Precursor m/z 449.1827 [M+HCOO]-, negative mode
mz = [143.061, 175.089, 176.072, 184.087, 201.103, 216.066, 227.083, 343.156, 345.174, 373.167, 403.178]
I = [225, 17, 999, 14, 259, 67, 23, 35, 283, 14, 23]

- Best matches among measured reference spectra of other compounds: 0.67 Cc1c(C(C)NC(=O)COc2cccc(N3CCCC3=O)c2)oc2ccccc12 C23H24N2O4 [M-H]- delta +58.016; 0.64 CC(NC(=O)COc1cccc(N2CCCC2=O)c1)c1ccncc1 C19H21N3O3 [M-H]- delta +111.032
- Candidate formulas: C23H24N4O3 (-0.8 ppm), C12H30Cl2N8O3 (+6.7 ppm), C18H30FN2O5P (-7.8 ppm), C19H30ClFN2O4 (-8.2 ppm), C17H30FN4O2PS (+8.4 ppm); 120 CHNOPSFCl formulas within 10 ppm
- Composition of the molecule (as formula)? C23H24N4O3
- Major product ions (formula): 345.174 C21H21N4O-; 216.066 C12H10NO3-; 201.103 C12H13N2O-; 176.072 C10H10NO2-; 143.061 C9H7N2-
- Which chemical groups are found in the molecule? amide; lactam; benzene ring; imidazole
- Give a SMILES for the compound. CC(NC(=O)COc1cccc(N2CCCC2=O)c1)c1ccc(-n2ccnc2)cc1
- Instrument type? Bruker timsTOF Pro 2
- Energy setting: 40 eV
- CCS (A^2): 203.2
